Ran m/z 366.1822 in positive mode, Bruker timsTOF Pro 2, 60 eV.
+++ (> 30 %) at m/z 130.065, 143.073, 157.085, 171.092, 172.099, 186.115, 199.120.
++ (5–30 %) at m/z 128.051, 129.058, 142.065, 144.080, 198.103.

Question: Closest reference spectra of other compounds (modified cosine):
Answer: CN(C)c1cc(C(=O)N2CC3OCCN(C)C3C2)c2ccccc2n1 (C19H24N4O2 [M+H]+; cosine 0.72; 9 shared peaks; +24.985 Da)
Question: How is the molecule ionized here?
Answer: [M+H]+
Question: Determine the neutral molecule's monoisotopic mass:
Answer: 365.1739
Question: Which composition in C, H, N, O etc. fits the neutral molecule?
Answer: C21H23N3O3
Question: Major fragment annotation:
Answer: 186.115 C12H14N2+; 172.099 C11H12N2+; 171.092 C11H11N2+; 130.065 C9H8N+; 129.058 C9H7N+
Question: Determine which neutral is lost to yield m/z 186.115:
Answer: C9H10NO3
Question: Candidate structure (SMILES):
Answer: Cc1ccc(C2COCCN2C(=O)c2cc(N(C)C)nc3ccccc23)o1
